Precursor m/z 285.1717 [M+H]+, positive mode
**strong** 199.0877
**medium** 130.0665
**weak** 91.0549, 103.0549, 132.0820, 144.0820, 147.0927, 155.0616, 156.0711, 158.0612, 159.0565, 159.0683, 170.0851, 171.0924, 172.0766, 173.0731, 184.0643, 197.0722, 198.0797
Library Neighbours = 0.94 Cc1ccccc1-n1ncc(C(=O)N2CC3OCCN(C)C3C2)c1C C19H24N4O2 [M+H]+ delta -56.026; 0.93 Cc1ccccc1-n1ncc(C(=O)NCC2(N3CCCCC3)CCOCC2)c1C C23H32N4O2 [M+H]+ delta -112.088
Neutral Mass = 284.1637
Formula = C16H20N4O
Fragments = 199.0877 C12H11N2O+; 184.0643 C11H8N2O+; 171.0924 C11H11N2+; 156.0711 C10H8N2+
Rdbe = 9
Smiles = Cc1ccccc1-n1ncc(C(=O)N2CCC(N)C2)c1C
Instrument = Bruker timsTOF Pro 2
Collision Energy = 40 eV
Ccs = 170.0
